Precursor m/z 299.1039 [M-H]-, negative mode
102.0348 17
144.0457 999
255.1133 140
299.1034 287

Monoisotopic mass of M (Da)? 300.1110. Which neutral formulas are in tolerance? C16H16N2O4 (+0.6 ppm), C11H19F3N2O2S (-2.5 ppm), C13H20ClF3O2 (+2.6 ppm), C9H13FN8O3 (+5.7 ppm), C8H21ClN6O2S (-7.8 ppm); 43 CHNOPSFCl formulas within 10 ppm. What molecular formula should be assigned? C16H16N2O4. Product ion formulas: 255.1133 C15H15N2O2-, 144.0457 C9H6NO-. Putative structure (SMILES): O=C(O)C1CCCCN1C(=O)c1cc(-c2ccccc2)on1. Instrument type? Bruker timsTOF Pro 2. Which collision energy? 20 eV. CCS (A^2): 175.3.
